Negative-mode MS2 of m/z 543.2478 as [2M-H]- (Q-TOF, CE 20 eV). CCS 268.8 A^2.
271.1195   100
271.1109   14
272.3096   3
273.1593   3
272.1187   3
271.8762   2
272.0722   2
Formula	C14H16N4O2
